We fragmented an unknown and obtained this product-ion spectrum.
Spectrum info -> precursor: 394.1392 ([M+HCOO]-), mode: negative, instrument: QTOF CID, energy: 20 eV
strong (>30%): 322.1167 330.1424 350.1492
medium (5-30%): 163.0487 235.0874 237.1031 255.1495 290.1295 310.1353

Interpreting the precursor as [M+HCOO]- gives M = 394.1392 - 44.9982, i.e. 349.1410 Da.
10 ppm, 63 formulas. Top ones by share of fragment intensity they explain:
C14H20N7O2P -1.8 ppm, 100%
C13H24N3O6P +2.1 ppm, 100%
C10H22F3N5O3S +4.2 ppm, 100%
C20H19N3O3 -4.7 ppm, 98%
Result: C20H19N3O3 (-4.7 ppm, RDBE 13). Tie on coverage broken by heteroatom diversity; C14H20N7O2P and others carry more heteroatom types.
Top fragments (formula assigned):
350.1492 C20H20N3O3-, loss of carbon dioxide (CO2)
290.1295 C18H16N3O-, loss of C3H4O4
Substructures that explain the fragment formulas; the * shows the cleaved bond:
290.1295 *Cc1ccc(NC(=O)c2cnn(Cc3ccccc3)c2)cc1
Conclusion: 3-[4-(1-benzyl-1H-pyrazole-4-amido)phenyl]propanoic acid, C20H19N3O3, O=C(O)CCc1ccc(NC(=O)c2cnn(Cc3ccccc3)c2)cc1.
